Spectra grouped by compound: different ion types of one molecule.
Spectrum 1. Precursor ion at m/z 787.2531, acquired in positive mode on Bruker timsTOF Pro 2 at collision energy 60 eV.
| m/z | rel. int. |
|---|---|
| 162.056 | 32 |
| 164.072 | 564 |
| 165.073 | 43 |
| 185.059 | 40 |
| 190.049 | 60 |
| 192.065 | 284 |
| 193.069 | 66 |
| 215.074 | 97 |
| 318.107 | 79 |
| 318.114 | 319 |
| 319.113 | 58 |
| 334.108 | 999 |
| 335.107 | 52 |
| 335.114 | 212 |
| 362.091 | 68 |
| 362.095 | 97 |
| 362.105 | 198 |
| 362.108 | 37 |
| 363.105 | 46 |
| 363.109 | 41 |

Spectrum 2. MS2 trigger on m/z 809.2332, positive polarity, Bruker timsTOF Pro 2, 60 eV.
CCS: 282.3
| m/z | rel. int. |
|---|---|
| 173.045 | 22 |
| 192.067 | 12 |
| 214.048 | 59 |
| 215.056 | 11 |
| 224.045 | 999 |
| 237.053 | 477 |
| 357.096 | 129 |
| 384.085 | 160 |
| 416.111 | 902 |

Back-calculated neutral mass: 393.1229 from 787.2531 as [2M+H]+, 393.1220 from 809.2332 as [2M+Na]+.
Question: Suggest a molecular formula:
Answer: C22H19NO6
Question: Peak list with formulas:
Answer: from the [2M+H]+ precursor, 362.105 C21H16NO5+, 334.108 C20H16NO4+, 318.114 C20H16NO3+, 164.072 C9H10NO2+, 162.056 C9H8NO2+
Question: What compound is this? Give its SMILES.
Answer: COC(=O)c1ccc2ccccc2c1OCC(=O)Nc1ccc2c(c1)OCCO2
Question: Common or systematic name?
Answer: methyl 1-{[(2,3-dihydro-1,4-benzodioxin-6-yl)carbamoyl]methoxy}naphthalene-2-carboxylate
